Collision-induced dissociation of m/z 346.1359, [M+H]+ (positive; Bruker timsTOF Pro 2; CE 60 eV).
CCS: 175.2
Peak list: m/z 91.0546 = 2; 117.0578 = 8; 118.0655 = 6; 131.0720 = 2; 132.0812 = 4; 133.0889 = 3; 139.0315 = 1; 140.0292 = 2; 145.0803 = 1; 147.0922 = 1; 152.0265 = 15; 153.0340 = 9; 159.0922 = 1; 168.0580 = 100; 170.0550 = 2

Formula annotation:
C15H24ClN3O2S
Please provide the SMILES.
Cc1cccc(Cl)c1N1CCN(S(=O)(=O)N(C)C(C)C)CC1
